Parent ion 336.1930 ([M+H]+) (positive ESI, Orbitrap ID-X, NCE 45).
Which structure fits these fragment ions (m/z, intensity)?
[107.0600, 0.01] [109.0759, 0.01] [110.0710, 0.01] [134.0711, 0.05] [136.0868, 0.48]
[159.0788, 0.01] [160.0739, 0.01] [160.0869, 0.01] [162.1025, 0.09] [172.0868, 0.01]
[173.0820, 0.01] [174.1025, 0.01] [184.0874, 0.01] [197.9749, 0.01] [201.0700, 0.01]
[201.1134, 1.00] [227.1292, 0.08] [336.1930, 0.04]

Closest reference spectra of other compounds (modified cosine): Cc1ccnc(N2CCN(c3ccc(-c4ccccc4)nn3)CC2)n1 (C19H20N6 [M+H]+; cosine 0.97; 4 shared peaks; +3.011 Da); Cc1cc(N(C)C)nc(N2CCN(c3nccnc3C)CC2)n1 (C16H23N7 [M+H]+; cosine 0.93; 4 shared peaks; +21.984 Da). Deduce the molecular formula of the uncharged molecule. C18H21N7. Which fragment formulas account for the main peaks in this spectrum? 201.1134 C11H13N4+, 162.1025 C9H12N3+, 136.0868 C7H10N3+. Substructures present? piperazine, pyrazole, pyrimidine. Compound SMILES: n1ccc(C)nc1N1CCN(c2nccn3nc(C4CC4)cc23)CC1.
